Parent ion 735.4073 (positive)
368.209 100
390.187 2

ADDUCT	[2M+H]+
FORMULA	C20H25N5O2
INSTRUMENT	Bruker timsTOF Pro 2
COLLISION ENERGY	20 eV
CCS	266.7
